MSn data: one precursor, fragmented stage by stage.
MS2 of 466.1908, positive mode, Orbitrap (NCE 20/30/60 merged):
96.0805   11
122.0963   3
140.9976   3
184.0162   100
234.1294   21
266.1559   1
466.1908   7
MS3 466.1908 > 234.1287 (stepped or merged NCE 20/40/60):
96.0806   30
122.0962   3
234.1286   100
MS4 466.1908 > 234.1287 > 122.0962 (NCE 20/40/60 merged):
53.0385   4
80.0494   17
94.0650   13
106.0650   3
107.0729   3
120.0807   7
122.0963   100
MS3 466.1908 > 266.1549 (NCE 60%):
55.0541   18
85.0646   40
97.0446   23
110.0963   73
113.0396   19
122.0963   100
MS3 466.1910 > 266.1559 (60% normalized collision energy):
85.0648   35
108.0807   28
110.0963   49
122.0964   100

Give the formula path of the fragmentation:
C23H30ClFN3O4+ -(C9H13ClN2O3)-> C14H17FNO+ -(C6H5FO)-> C8H12N+
C23H30ClFN3O4+ -(C8H9ClN2O2)-> C15H21FNO2+
C23H30ClFN3O4+ -(C8H9ClN2O2)-> C15H21FNO2+
1. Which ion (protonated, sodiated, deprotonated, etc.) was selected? [M+H]+
2. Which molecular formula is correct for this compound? C23H29ClFN3O4
3. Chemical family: Benzoic acids and derivatives
4. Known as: cisapride
5. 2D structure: COc1cc(N)c(Cl)cc1C(=O)NC1CCN(CCCOc2ccc(F)cc2)CC1OC
